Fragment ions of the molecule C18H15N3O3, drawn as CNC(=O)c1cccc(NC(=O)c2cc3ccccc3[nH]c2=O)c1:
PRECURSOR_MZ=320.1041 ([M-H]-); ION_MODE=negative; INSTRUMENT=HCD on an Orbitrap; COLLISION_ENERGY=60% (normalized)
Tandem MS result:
30-100%:
144.0447 [C9H6NO-]
5-30%:
41.9980 [CNO-]	92.0499 [C6H6N-]	116.0499 [C8H6N-]
0-5%:
118.0292 [C7H4NO-]
